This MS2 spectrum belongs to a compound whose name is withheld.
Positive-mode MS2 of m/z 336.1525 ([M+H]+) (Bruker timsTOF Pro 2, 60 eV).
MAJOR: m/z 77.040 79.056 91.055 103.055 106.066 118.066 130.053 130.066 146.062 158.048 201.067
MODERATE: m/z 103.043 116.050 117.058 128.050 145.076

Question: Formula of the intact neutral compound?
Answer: C17H19F2N3O2
Question: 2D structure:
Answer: Cc1ccc(-n2[nH]c(C(=O)NC3(C(F)F)CCCC3)cc2=O)cc1
